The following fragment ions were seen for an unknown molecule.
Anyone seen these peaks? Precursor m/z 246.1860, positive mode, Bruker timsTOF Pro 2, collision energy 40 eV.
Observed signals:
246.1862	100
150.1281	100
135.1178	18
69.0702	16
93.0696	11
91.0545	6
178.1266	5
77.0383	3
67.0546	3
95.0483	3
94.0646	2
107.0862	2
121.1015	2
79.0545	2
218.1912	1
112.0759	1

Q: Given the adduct [M+H-H2O]+, what is the neutral mass? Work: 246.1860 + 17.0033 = 263.1893 Da.
Entry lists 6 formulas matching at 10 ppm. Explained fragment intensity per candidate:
C13H26FNO3 -1.5 ppm, 15%
C16H25NO2 +2.9 ppm, 96%
C9H22FN7O +8.7 ppm, 91%
C13H29NO2S -9.9 ppm, 14%
m/z 218.1912 unexplained by C9H22FN7O; explained by C16H25NO2 as C15H24N+.
In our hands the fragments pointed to C16H25NO2: +2.9 ppm, RDBE 5.
How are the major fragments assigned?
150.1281 C10H16N+, loss of C6H8O
135.1178 C10H15+, loss of C6H9NO
93.0696 C7H9+, loss of C9H15NO
77.0383 C6H5+, loss of C10H19NO
69.0702 C5H9+, loss of C11H15NO
Bond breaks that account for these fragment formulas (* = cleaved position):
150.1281 *N1CC2CC3CC(C2)CC1C3
135.1178 *CC1CC2CC(*)CC(C1)C2
69.0702 *C1(*)CCCC1
Identification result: 1-{4-azatricyclo[4.3.1.1,3,8]undecane-4-carbonyl}cyclopentan-1-ol (C16H25NO2) with SMILES O=C(N1CC2CC3CC(C2)CC1C3)C1(O)CCCC1.
